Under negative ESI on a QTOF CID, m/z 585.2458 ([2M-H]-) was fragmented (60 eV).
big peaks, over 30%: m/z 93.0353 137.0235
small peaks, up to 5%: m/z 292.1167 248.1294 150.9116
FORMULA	C15H19NO5
SMILES	O=C(O)c1ccc(OCCNC(=O)C2CCOCC2)cc1
